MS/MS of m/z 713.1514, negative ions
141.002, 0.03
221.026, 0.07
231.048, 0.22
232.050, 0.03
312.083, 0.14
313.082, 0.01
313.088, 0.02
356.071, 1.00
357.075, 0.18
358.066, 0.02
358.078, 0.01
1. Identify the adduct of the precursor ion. [2M-H]-
2. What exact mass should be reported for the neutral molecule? 357.0783
3. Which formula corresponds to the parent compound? C17H15N3O4S
4. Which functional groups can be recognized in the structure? carboxylic acid; sulfonamide; benzene ring; pyrazole
5. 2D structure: O=C(O)c1ccc(S(=O)(=O)Nc2cnn(Cc3ccccc3)c2)cc1
6. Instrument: Bruker timsTOF Pro 2
7. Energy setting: 40 eV
8. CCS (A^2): 244.7
